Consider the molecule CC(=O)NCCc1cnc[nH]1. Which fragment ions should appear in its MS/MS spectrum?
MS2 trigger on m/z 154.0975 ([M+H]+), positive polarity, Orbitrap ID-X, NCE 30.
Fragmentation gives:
mz,intensity
43.0178,2
83.0603,2
95.0603,100
112.0869,24
136.0871,3
154.0976,4
